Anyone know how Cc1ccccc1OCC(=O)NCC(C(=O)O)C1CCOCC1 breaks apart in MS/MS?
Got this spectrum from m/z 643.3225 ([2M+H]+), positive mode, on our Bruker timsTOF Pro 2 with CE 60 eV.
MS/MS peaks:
95.050 999 C6H7O+
139.075 876 C8H11O2+
152.070 303 C8H10NO2+
304.156 190 C17H22NO4+
166.088 121 C9H12NO2+
93.071 105 C7H9+
95.086 100 C7H11+
179.090 79
91.054 67 C7H7+
79.055 59 C6H7+
149.059 47
276.158 37
CCS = 247.5
